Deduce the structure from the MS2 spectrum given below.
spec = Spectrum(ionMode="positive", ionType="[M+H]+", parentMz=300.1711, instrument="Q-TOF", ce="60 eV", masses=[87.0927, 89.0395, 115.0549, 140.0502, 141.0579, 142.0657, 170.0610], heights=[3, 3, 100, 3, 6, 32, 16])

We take [M+H]+, so the intact neutral weighs 300.1711 - 1.0073 = 299.1638 Da.
10 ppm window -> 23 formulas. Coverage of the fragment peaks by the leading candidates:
C10H21N9S -0.8 ppm, 62%
C8H23FN7O2P +1.1 ppm, 75%
C17H21N3O2 +1.5 ppm, 97%
C10H18FN9O +6.6 ppm, 75%
Chosen: C17H21N3O2. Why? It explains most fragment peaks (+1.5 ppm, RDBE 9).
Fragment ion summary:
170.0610 C11H8NO+, loss of C6H14N2O
142.0657 C10H8N+, loss of C7H14N2O2
141.0579 C10H7N+, loss of C7H15N2O2
140.0502 C10H6N+, loss of C7H16N2O2
Our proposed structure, CN(C)C1CN(C(=O)c2c[nH]cc2-c2ccccc2)CC1O, matches the formula C17H21N3O2.
